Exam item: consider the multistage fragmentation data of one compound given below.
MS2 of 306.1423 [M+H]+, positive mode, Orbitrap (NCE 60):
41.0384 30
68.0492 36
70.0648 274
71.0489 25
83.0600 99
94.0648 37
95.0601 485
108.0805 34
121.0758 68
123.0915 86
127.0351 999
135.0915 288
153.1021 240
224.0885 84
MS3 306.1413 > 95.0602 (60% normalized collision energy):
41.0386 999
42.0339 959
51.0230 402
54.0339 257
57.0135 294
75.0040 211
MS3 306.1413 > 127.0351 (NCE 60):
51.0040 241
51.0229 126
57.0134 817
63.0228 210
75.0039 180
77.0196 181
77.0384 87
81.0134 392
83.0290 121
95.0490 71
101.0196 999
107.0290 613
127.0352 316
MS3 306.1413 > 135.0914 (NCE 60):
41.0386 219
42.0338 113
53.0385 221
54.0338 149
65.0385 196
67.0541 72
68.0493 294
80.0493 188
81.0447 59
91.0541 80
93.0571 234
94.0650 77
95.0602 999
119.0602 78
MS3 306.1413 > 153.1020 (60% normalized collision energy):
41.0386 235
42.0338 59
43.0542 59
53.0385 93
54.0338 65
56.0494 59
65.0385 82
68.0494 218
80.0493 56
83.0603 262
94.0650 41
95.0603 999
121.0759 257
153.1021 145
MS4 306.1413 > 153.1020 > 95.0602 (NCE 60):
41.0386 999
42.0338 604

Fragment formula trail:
C16H18F2N3O+ -(C11H11F2NO)-> C5H7N2+
C16H18F2N3O+ -(C9H13N3O)-> C7H5F2+
C16H18F2N3O+ -(C8H7F2NO)-> C8H11N2+
- What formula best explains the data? C16H17F2N3O
- SMILES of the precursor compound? Cc1cnn(CC2CN(C(=O)Cc3ccc(F)cc3F)C2)c1
